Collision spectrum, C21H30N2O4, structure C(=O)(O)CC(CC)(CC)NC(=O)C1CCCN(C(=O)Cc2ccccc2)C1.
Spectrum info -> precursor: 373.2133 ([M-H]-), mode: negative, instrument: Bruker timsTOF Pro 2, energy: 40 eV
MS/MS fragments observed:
117.034 (37), 127.087 (100), 144.103 (5), 195.150 (2), 211.182 (4), 245.129 (3), 255.172 (14)
